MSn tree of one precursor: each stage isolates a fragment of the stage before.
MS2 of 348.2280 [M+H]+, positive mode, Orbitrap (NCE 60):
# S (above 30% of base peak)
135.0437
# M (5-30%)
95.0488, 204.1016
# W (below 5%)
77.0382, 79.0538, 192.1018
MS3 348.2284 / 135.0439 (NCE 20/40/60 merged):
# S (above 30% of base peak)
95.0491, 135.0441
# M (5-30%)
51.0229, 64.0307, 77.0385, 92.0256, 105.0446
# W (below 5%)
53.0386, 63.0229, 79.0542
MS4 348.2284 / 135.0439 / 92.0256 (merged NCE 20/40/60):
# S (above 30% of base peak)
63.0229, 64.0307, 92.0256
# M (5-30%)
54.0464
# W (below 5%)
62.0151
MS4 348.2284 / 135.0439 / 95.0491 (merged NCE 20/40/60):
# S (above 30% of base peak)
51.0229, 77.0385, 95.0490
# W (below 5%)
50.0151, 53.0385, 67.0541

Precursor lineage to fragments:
C19H30N3O3+, minus C11H23N3O gives C8H7O2+, minus C2H3O gives C6H4O+
C19H30N3O3+, minus C11H23N3O gives C8H7O2+, minus C2O gives C6H7O+
Formula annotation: C19H29N3O3. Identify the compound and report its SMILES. CCN(CC)C(=O)CN1CCCN(C(=O)c2ccccc2OC)CC1.
